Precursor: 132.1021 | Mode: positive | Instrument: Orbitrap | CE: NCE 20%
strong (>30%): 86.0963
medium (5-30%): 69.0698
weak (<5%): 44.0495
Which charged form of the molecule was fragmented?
[M+H]+
Possible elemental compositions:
C6H13NO2 (+1.5 ppm)
Based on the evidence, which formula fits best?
C6H13NO2
Which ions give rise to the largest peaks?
86.0963 C5H12N+; 69.0698 C5H9+; 44.0495 C2H6N+
In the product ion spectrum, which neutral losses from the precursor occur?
CH2O2 (formic acid (or H2O + CO)) to 86.0963
Superclass/class:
Amino acids, peptides, and analogues
Structure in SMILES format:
CCC(C)C(N)C(=O)O
What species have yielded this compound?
Caenorhabditis elegans, Homo sapiens, Escherichia coli, Vicia faba and 15 more
